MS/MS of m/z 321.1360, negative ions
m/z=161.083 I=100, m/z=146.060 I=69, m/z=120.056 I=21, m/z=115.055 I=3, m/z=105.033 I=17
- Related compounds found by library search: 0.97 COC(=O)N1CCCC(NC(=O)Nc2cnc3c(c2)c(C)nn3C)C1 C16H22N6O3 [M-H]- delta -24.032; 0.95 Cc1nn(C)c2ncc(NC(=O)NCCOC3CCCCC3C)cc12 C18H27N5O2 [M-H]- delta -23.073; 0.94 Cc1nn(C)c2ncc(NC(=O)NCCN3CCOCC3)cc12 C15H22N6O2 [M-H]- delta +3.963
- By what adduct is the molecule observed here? [M-H]-
- Which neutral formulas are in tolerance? C18H18N4O2 (+0.9 ppm), C18H26OS2 (+2.4 ppm), C15H24F2O3S (+5.8 ppm), C10H19FN6O5 (+9.9 ppm); 40 CHNOPSFCl formulas within 10 ppm
- Which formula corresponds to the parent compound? C18H18N4O2
- PRECURSOR_FORMULA: C18H17N4O2-
- In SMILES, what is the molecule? Cc1nn(C)c2ncc(NC(=O)C3OCCc4ccccc43)cc12
- MS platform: Bruker timsTOF Pro 2
- CE: 40 eV
- CCS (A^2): 183.1
